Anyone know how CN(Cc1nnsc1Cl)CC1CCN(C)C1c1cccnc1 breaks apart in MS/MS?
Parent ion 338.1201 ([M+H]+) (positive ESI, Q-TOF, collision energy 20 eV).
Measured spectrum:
mz,intensity
104.957,24
114.038,61
147.999,38
150.014,20
161.108,35
173.108,100
175.123,35
176.005,71
190.045,14
204.150,29
231.095,17
338.119,100
CCS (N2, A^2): 172.9
